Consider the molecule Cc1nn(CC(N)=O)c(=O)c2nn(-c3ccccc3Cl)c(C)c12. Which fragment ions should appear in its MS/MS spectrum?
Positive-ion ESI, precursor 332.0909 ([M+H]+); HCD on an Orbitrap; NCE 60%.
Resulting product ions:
105.0446[7%]; 152.0261[100%]; 195.0785[6%]; 196.0869[9%]; 197.0947[9%]; 216.0449[9%]; 219.0322[7%]; 224.0818[9%] [C13H10N3O+]; 225.0899[5%]; 229.0528[8%]; 230.0484[11%]; 237.0427[13%]; 248.0587[10%]; 257.0587[6%] [C13H10ClN4+]; 259.0495[6%]; 259.0750[13%] [C13H12ClN4+]; 260.0585[20%]; 261.0424[9%]; 262.0374[5%]; 287.0697[78%] [C14H12ClN4O+]
